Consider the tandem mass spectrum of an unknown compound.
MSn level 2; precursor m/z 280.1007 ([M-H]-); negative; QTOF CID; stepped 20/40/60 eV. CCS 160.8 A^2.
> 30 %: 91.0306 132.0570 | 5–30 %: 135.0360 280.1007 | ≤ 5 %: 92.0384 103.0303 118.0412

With [M-H]- as the ion type, we get M = 280.1007 + 1.0073 = 281.1080.
Note: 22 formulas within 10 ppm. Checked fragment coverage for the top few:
C15H12FN5 +1.1 ppm, 100%
C12H13F2N5O -3.0 ppm, 100%
C14H17ClFN3 -5.4 ppm, 100%
Parsimony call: C15H12FN5 (+1.1 ppm, RDBE 12) beats C12H13F2N5O, which covers the fragments equally but needs more heteroatom kinds.
Interpreting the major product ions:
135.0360 C7H4FN2-, loss of C8H7N3
132.0570 C7H6N3-, loss of C8H5FN2
118.0412 C6H4N3-, loss of C9H7FN2
Result: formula C15H12FN5, SMILES c1cccn2c(CCNc3cccc(F)c3C#N)nnc12
